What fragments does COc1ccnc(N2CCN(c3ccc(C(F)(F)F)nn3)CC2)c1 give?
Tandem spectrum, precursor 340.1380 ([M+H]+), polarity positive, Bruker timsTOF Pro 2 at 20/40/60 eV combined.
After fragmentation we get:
[
(108.0449, 13) C6H6NO+
(108.0688, 5)
(116.0313, 5)
(136.0634, 3)
(144.0372, 4) C5H4F2N3+
(151.0869, 55) C8H11N2O+
(163.0482, 3)
(164.0435, 9) C5H5F3N3+
(177.1026, 8) C10H13N2O+
(190.0592, 82) C7H7F3N3+
(216.0748, 10) C9H9F3N3+
(340.1389, 100) C15H17F3N5O+
]
